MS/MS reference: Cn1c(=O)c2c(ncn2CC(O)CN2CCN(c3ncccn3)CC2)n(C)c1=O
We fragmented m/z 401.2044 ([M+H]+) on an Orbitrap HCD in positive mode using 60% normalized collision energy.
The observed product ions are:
**INTENSE (> 30 %)** 148.0865 [C8H10N3+] 122.0708 [C6H8N3+] 100.0752 [C5H10NO+]
**MODERATE (5–30 %)** 237.0981 [C10H13N4O3+] 198.0870 181.0717 [C7H9N4O2+] 162.0658 [C8H8N3O+] 152.0814 150.1021 [C8H12N3+] 134.0709 [C7H8N3+] 84.0440 [C4H6NO+] 82.0647 [C5H8N+]
